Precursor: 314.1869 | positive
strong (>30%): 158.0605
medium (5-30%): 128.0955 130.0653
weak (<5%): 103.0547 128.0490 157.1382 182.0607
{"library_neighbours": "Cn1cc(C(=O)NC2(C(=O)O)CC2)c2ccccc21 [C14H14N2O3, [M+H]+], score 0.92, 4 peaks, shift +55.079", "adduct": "[M+H]+", "candidate_formulas": "C11H23N9S (-0.3 ppm), C18H23N3O2 (+1.9 ppm), C8H21F2N9O2 (+3.2 ppm), C15H27ClF3N (+3.9 ppm), C15H27N3O2S (-8.9 ppm); 26 CHNOPSFCl formulas within 10 ppm", "formula": "C18H23N3O2", "smiles": "O=c1[nH]c2ccccc2cc1CN1CCC(N2CCOCC2)C1", "instrument": "Bruker timsTOF Pro 2", "collision_energy": "40 eV", "ccs": "174.9"}
